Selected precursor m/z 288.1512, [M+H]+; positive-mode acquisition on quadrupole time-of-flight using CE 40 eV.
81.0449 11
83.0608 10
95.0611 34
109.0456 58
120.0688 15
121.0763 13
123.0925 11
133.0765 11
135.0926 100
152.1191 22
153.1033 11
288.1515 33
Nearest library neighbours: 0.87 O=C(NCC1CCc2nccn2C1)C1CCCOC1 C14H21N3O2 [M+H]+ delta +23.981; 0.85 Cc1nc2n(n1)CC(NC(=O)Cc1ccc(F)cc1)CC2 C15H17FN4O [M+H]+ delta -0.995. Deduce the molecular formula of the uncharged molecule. C16H18FN3O. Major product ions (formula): 133.0765 C8H9N2+, 121.0763 C7H9N2+, 109.0456 C7H6F+, 83.0608 C4H7N2+, 81.0449 C4H5N2+. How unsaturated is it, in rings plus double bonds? 9. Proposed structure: O=C(Cc1ccccc1F)NCC1CCc2nccn2C1. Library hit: 2-(2-fluorophenyl)-N-({5H,6H,7H,8H-imidazo[1,2-a]pyridin-6-yl}methyl)acetamide.
